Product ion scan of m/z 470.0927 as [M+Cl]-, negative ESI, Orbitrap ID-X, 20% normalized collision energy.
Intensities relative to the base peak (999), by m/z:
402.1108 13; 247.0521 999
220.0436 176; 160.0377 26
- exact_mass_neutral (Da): 435.1228
- Formulas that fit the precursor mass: C21H20F3N3O2S (+1.1 ppm), C18H22ClN7O2S (-2.6 ppm), C23H21N3O4S (-4.5 ppm); 113 CHNOPSFCl formulas within 5 ppm
- What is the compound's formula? C21H20F3N3O2S
- Calculate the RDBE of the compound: 12
- Resolved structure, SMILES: CCN1C(=O)C(CC(=O)Nc2cccc(C)c2)SC1=Nc1cccc(C(F)(F)F)c1
